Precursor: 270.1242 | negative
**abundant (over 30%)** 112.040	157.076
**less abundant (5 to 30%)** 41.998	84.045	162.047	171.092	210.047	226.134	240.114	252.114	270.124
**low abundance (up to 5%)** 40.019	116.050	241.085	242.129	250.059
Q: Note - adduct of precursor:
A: [M-H]-
Q: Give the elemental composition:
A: C15H17N3O2
Q: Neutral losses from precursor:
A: CH2O (formaldehyde) to 240.114
Q: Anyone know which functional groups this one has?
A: amide, alcohol, benzene ring, pyrazole
Q: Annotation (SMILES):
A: Cc1ccc(-c2cc(C(=O)NC3(CO)CC3)[nH]n2)cc1
Q: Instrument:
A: Orbitrap ID-X
Q: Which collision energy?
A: NCE 30
